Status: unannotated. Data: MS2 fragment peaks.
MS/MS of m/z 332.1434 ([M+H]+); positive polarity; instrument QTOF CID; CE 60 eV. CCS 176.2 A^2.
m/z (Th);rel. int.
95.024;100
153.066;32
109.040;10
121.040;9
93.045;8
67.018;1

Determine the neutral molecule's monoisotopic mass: 331.1354
For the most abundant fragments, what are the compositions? 153.066 C7H9N2O2+, 121.040 C6H5N2O+, 109.040 C5H5N2O+, 95.024 C4H3N2O+, 93.045 C5H5N2+
Assign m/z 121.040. C6H5N2O+
Interpret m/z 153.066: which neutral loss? C10H13NS
From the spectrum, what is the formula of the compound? C17H21N3O2S
DBE: 9
Which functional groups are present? amide; methoxy; thioether; benzene ring; pyrazole
Annotated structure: COCCn1ccc(C(=O)N2CC(C)(C)Sc3ccccc32)n1
Any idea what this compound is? 4-[1-(2-methoxyethyl)-1H-pyrazole-3-carbonyl]-2,2-dimethyl-3,4-dihydro-2H-1,4-benzothiazine
